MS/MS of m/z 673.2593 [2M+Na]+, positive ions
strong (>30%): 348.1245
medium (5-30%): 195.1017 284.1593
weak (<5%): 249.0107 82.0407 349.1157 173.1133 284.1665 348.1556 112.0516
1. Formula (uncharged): C16H23NO4S
2. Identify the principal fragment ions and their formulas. 348.1245 C16H23NNaO4S+
3. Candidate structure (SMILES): COC(CS(=O)(=O)N1CC2(CCCC2)c2ccccc21)OC
4. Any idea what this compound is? 1'-(2,2-dimethoxyethanesulfonyl)-1',2'-dihydrospiro[cyclopentane-1,3'-indole]
5. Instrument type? Bruker timsTOF Pro 2
6. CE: 60 eV
7. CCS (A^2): 261.2
